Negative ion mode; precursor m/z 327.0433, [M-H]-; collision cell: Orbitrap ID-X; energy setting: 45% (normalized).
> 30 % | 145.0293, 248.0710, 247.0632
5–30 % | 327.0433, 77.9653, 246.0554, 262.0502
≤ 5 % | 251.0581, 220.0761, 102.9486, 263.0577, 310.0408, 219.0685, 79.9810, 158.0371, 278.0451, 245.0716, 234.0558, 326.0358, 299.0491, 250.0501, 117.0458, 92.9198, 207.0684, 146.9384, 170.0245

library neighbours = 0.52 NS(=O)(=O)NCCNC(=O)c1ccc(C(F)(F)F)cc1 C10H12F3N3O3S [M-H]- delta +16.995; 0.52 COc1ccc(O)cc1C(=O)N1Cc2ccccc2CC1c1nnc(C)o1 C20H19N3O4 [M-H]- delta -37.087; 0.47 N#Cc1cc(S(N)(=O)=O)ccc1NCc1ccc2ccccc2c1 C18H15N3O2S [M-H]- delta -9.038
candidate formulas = C19H9ClN4 (-3.0 ppm), C16H12N2O4S (-3.7 ppm), C12H14ClN4O3P (+4.2 ppm); 47 CHNOPSFCl formulas within 5 ppm
formula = C16H12N2O4S
class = Naphthoquinones
smiles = NS(=O)(=O)c1ccc(NC2=CC(=O)c3ccccc3C2=O)cc1
